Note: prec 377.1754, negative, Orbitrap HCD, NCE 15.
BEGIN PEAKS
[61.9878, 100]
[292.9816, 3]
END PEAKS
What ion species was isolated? [M+Cl]-
Neutral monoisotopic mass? 342.2056
Neutral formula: C19H26N4O2
